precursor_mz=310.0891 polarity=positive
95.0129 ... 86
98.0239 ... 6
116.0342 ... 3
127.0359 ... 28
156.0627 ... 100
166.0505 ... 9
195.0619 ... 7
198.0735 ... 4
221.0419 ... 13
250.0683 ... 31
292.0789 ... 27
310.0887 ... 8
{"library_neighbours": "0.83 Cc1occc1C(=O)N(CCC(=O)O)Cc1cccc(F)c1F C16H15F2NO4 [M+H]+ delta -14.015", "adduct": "[M+H]+", "formula": "C15H13F2NO4", "fragments": "292.0789 C15H12F2NO3+, 250.0683 C13H10F2NO2+, 221.0419 C12H7F2O2+, 198.0735 C10H10F2NO+, 156.0627 C8H8F2N+, 127.0359 C7H5F2+, 98.0239 C4H4NO2+, 95.0129 C5H3O2+", "groups": "carboxylic acid; amide; benzene ring; furan; aryl fluoride", "smiles": "O=C(O)CCN(Cc1cccc(F)c1F)C(=O)c1ccoc1", "instrument": "Bruker timsTOF Pro 2", "collision_energy": "20 eV", "ccs": "161.5"}
